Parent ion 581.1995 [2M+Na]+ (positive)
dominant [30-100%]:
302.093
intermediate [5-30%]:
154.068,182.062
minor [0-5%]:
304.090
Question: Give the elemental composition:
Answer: C13H17N3O2S
Question: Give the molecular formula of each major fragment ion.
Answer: 302.093 C13H17N3NaO2S+, 182.062 C9H12NOS+, 154.068 C8H12NS+
Question: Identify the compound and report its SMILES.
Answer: CCc1nc(Cn2c3c(sc2=O)CC(C)CC3)no1
Question: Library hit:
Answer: 3-[(5-ethyl-1,2,4-oxadiazol-3-yl)methyl]-6-methyl-2,3,4,5,6,7-hexahydro-1,3-benzothiazol-2-one
Question: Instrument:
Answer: Bruker timsTOF Pro 2
Question: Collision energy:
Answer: 60 eV
Question: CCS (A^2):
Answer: 242.4
